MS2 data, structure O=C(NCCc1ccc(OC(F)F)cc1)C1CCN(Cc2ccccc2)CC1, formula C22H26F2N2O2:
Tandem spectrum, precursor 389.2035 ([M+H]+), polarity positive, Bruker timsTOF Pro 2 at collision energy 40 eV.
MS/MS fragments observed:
389.204 5
202.123 85
174.128 15
172.113 2
171.062 7
91.055 100
82.065 4
